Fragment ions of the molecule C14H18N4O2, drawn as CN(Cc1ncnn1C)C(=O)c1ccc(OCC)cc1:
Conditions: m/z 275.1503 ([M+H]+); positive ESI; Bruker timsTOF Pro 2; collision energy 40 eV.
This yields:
121.029	100
149.061	31
93.034	16
